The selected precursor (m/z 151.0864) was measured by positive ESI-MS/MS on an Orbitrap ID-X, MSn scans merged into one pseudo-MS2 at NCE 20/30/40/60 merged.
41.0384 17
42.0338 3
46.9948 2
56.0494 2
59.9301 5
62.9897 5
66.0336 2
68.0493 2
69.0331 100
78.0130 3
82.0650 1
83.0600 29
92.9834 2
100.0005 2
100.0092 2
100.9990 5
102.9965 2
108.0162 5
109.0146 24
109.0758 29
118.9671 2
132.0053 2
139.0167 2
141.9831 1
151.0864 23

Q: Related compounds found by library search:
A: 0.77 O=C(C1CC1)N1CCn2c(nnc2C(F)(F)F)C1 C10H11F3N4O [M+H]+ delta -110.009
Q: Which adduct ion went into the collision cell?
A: [M+H-H2O]+
Q: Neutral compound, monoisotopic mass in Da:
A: 168.0899
Q: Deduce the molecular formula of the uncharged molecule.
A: C8H12N2O2
Q: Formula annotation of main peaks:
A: 109.0758 C6H9N2+; 83.0600 C4H7N2+; 69.0331 C4H5O+; 41.0384 C3H5+
Q: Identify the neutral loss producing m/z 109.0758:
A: C2H2O
Q: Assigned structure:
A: Cc1ccn(C(C)CC(=O)O)n1
